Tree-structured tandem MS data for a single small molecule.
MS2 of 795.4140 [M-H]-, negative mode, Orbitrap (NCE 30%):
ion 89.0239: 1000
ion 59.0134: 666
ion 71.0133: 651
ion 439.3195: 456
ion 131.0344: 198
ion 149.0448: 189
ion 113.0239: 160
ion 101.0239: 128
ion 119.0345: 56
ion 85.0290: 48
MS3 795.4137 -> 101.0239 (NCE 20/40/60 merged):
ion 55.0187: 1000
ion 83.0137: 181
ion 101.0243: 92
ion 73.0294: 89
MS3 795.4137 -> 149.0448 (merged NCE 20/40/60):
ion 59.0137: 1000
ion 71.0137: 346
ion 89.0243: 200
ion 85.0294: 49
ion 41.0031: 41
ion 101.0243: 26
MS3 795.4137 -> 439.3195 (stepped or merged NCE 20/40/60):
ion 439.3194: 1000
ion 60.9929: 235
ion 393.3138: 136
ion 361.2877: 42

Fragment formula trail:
C41H63O15- -(C37H58O12)-> C4H5O3-
C41H63O15- -(C36H54O10)-> C5H9O5-
C41H63O15- -(C12H20O12)-> C29H43O3-
Q: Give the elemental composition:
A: C41H64O15
Q: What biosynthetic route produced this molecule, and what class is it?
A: Terpenoids / Triterpenoids
Q: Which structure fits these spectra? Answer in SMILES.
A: CC1(C)CCC2(C(=O)OC3OC(CO)C(O)C(O)C3O)C(O)CC3(C)C(=CCC4C5(C)CCC(OC6OCC(O)C(O)C6O)C(C)(C(=O)O)C5CCC43C)C2C1
Q: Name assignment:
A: Dianchinenoside B
